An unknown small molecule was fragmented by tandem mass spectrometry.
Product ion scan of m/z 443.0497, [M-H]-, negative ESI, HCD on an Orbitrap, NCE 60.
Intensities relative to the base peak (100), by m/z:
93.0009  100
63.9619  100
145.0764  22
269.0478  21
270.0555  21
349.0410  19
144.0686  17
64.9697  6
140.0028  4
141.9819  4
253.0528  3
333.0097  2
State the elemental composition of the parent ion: C18H20ClN2O5S2-. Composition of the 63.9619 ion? O2S-. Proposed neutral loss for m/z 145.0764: C9H11ClO5S2. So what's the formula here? C18H21ClN2O5S2. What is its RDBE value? 9. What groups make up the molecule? methoxy, aniline nitrogen, sulfonamide, benzene ring, aryl chloride. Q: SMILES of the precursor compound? CCS(=O)(=O)N1CCCc2cc(NS(=O)(=O)c3cc(Cl)ccc3OC)ccc21.
